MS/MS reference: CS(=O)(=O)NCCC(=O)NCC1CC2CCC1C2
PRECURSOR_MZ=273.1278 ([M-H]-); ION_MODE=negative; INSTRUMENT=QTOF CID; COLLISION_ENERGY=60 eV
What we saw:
78.9733;81 (HNO2S-)
78.9856;28 (CH3O2S-)
93.9966;85 (CH4NO2S-)
120.0824;34 (C8H10N-)
148.1150;8
166.0565;5
166.1235;100 (C10H16NO-)
CCS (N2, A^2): 175.6
